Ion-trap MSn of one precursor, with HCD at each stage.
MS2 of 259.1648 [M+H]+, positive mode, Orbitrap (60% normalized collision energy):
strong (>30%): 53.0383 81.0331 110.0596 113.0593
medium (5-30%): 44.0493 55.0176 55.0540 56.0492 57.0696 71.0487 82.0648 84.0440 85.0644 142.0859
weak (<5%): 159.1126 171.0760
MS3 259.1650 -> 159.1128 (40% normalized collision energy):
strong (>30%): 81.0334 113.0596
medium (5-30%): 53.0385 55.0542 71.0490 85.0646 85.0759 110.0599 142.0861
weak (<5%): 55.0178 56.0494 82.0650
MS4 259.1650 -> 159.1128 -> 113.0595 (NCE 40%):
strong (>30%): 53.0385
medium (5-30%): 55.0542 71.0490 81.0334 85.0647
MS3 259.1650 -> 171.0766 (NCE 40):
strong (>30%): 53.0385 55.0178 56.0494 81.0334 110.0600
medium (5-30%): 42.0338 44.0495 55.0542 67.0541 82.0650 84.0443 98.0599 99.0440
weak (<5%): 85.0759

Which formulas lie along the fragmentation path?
C12H23N2O4+ -(C5H8O2)-> C7H15N2O2+ -(CH6N2)-> C6H9O2+
C12H23N2O4+ -(C5H12O)-> C7H11N2O3+
FORMULA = C12H22N2O4
SMILES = O(C)C(=O)C1CNCCC1NC(=O)OC(C)(C)C
